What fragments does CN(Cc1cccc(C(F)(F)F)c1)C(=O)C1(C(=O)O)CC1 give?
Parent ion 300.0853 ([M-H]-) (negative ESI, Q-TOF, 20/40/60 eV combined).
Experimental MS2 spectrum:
strong (>30%): 236.0901 241.0726 [C12H10F3NO-] 256.0963 [C13H13F3NO-]
medium (5-30%): 145.0278 [C7H4F3-] 159.0620 179.0680 196.0771 [C13H10NO-] 199.0745 214.0494 [C10H7F3NO-] 216.0837
weak (<5%): 139.0554 159.0432 [C8H6F3-] 300.0851 [C14H13F3NO3-]
CCS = 167.8
